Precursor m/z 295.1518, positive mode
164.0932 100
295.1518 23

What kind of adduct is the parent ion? [M+H]+
Determine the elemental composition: C12H18N6O3
Predicted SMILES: C1(CO)OC(n2cnc3c(N(C)C)ncnc32)C(O)C1N
Assigned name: Puromycin aminonucleoside
MS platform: Orbitrap ID-X
Which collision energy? 20% (normalized)
